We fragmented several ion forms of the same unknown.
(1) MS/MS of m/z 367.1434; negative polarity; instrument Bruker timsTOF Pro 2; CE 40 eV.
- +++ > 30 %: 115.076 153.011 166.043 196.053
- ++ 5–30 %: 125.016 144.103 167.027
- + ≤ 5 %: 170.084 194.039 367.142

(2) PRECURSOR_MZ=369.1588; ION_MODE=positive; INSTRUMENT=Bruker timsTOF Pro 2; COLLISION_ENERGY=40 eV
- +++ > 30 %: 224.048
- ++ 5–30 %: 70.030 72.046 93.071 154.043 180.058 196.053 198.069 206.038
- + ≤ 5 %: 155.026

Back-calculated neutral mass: 368.1507 from 367.1434 as [M-H]-; 368.1515 from 369.1588 as [M+H]+.
{"formula": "C18H25ClN2O4", "fragments": "from the [M-H]- precursor, 196.053 C10H11ClNO-; 166.043 C9H9ClN-; 153.011 C8H6ClO-; 144.103 C7H14NO2-; 115.076 C6H11O2-", "smiles": "c1ccc(C2CN(C(=O)NCC(CC(C)C)C(=O)O)CCO2)cc1Cl"}
